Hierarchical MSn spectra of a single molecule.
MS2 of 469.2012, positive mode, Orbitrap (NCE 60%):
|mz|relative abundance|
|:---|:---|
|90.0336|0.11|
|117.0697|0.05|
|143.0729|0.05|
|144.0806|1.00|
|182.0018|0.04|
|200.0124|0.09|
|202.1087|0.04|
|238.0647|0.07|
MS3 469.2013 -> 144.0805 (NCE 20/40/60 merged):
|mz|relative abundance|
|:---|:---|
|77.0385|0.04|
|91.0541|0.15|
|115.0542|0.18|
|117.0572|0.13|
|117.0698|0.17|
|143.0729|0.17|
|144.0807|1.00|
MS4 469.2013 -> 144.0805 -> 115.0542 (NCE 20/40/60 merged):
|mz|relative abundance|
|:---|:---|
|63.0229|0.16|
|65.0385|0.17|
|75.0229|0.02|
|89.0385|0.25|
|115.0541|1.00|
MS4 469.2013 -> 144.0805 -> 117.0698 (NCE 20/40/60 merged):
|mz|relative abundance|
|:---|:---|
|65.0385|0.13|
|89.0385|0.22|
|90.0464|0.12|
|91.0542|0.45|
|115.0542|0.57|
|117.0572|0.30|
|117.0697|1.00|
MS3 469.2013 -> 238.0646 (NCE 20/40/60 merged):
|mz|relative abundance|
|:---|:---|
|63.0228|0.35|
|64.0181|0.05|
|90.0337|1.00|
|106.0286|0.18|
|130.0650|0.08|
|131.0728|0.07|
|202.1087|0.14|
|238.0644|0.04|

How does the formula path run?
C23H29N6O3S+ -(C13H19N5O3S)-> C10H10N+ -(CH3N)-> C9H7+
C23H29N6O3S+ -(C13H19N5O3S)-> C10H10N+ -(CHN)-> C9H9+
C23H29N6O3S+ -(C13H17N3O)-> C10H12N3O2S+
{"adduct": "[M+H]+", "formula": "C23H28N6O3S", "smiles": "CCC(C)n1nnc2cc(S(=O)(=O)N(C)CC(=O)NCCc3c[nH]c4ccccc34)ccc21"}
